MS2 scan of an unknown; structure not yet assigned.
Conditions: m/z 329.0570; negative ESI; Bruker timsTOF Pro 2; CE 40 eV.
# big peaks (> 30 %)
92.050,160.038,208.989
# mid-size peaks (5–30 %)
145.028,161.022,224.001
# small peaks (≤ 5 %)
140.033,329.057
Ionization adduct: [M-H]-. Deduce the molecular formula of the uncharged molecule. C14H13F3N2O2S. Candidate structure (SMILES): O=S(=O)(NCCc1ccccn1)c1ccc(C(F)(F)F)cc1. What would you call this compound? N-[2-(pyridin-2-yl)ethyl]-4-(trifluoromethyl)benzene-1-sulfonamide.
